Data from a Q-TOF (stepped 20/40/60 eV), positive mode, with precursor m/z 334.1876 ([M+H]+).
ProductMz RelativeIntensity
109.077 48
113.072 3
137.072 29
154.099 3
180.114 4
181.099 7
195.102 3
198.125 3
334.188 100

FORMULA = C16H23N5O3
SMILES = CCn1cc(OC2COCC2NC(=O)Cc2cc(C)nn2C)cn1
